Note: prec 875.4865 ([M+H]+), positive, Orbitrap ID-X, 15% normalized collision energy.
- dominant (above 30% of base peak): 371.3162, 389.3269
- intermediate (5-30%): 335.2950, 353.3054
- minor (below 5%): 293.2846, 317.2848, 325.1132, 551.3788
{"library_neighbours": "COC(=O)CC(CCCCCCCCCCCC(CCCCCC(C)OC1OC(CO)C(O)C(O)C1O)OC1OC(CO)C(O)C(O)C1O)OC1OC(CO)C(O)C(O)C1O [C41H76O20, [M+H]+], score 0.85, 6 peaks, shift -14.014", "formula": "C40H74O20", "rdbe": "4", "class": "Lipids and lipid-like molecules > Fatty Acyls > Fatty acyl glycosides", "smiles": "CC(CCCCCC(CCCCCCCCCCCC(CC(=O)O)OC1OC(CO)C(O)C(O)C1O)OC1OC(CO)C(O)C(O)C1O)OC1OC(CO)C(O)C(O)C1O", "name": "3,15,21-tris[[(2R,3R,4S,5S,6R)-3,4,5-trihydroxy-6-(hydroxymethyl)oxan-2-yl]oxy]docosanoic acid"}
